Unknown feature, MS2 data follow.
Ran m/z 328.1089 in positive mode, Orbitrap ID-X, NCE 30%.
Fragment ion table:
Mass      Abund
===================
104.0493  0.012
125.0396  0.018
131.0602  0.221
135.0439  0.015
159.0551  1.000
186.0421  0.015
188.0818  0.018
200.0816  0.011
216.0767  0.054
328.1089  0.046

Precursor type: [M+H]+. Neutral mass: 327.1019. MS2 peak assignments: 216.0767 C11H10N3O2+; 159.0551 C9H7N2O+; 131.0602 C8H7N2+. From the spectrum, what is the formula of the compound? C17H14FN3O3. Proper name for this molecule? 2-(4-fluorophenoxy)-N-{[3-(furan-2-yl)pyrazin-2-yl]methyl}acetamide. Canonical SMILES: c1(-c2ccco2)nccnc1CNC(=O)COc1ccc(F)cc1.
